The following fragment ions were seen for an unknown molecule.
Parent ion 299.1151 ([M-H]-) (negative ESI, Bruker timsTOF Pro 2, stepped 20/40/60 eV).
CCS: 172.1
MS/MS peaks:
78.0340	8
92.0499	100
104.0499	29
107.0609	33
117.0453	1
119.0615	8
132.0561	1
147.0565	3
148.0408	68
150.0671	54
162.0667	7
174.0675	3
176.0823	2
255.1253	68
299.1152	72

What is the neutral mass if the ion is [M-H]-? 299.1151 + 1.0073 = 300.1224 Da.
Searched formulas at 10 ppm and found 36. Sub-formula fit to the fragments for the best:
C15H16N4O3 +0.5 ppm, 100%
C12H17FN4O4 -3.4 ppm, 100%
C9H17N8O2P +3.9 ppm, 100%
C13H21N2O4P -5.1 ppm, 100%
Parsimony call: C15H16N4O3 (+0.5 ppm, RDBE 10) beats C12H17FN4O4, which covers the fragments equally but needs more heteroatom kinds.
Assign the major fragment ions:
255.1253 C14H15N4O-, loss of carbon dioxide (CO2)
150.0671 C7H8N3O-, loss of C8H7NO2
148.0408 C8H6NO2-, loss of C7H9N3O
119.0615 C7H7N2-, loss of C8H8N2O3
107.0609 C6H7N2-, loss of C9H8N2O3
104.0499 C7H6N-, loss of C8H9N3O3
92.0499 C6H6N-, loss of C9H9N3O3
Fragment-to-structure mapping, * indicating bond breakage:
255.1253 *C(Cc1ccncc1)NC(=O)c1cnc(C)nc1C
150.0671 *NC(=O)c1cnc(C)nc1C
148.0408 *C(Cc1ccncc1)C(=O)O
119.0615 *NC(*)Cc1ccncc1
All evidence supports C15H16N4O3 with the connectivity Cc1ncc(C(=O)NC(Cc2ccncc2)C(=O)O)c(C)n1.
